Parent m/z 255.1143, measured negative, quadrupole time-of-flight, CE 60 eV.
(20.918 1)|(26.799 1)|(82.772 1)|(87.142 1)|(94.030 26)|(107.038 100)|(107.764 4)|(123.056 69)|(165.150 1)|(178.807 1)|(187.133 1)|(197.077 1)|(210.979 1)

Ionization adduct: [M-H]-
If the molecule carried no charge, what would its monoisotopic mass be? 256.1212
Formula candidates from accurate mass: C15H16N2O2 (+1.6 ppm), C12H17FN2O3 (-2.9 ppm), C12H20ClF3 (+4.0 ppm), C7H20N4O4S (+4.1 ppm), C9H18F2N2O4 (-7.4 ppm); 18 CHNOPSFCl formulas within 10 ppm
So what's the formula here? C15H16N2O2
Deduce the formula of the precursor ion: C15H15N2O2-
Assigned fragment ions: 123.056 C6H7N2O-; 107.038 C6H5NO-; 94.030 C5H4NO-
Compound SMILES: Cc1cccc(CC(=O)NCc2ncccc2O)c1
